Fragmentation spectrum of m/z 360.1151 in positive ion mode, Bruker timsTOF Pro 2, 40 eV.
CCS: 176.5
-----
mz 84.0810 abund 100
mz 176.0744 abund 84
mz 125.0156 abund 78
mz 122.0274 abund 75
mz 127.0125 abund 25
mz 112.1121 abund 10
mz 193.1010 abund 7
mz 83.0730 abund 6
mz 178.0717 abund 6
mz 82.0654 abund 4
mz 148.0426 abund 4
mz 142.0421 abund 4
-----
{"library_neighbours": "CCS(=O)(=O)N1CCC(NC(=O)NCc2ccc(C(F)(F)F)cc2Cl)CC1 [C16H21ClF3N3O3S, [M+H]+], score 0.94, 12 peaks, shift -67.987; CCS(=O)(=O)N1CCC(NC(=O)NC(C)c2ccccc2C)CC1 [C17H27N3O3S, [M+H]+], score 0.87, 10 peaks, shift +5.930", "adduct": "[M+H]+", "formula": "C15H22ClN3O3S", "fragments": "176.0744 C7H14NO2S+; 148.0426 C5H10NO2S+; 142.0421 C7H9ClN+; 125.0156 C7H6Cl+; 122.0274 C3H8NO2S+; 84.0810 C5H10N+; 83.0730 C5H9N+; 82.0654 C5H8N+", "smiles": "CCS(=O)(=O)N1CCC(NC(=O)NCc2ccccc2Cl)CC1"}
